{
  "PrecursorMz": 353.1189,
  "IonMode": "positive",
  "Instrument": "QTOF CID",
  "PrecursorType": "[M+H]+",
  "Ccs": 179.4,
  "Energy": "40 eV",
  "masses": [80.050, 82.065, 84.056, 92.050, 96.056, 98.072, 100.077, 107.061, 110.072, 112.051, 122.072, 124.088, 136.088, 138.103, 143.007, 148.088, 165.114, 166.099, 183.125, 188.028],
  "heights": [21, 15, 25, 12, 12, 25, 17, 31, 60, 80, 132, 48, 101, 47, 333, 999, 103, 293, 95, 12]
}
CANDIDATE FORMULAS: C21H17FO4 (+1.5 ppm), C17H16N6OS (+2.8 ppm), C16H18ClFN4O2 (+4.0 ppm); 101 CHNOPSFCl formulas within 10 ppm
FORMULA: C16H18ClFN4O2
SMILES: Cc1n[nH]c(C2CCC(CNC(=O)Cc3ccc(F)cc3Cl)O2)n1
